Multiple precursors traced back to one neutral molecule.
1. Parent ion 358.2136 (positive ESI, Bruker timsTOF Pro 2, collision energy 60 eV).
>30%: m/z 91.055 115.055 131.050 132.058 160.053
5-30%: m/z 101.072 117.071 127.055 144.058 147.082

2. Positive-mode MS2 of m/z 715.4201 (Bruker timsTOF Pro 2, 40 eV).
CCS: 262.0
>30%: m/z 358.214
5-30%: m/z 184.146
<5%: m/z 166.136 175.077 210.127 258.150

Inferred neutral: 357.2063 from 358.2136 as [M+H]+; 357.2064 from 715.4201 as [2M+H]+
Q: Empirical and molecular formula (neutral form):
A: C20H27N3O3
Q: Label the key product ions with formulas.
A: from the [M+H]+ precursor, 160.053 C8H6N3O+, 132.058 C7H6N3+, 131.050 C9H7O+, 115.055 C9H7+, 91.055 C7H7+
Q: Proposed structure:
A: COc1ccccc1C1CC1C(=O)N1CCC(N2CCCNC2=O)CC1
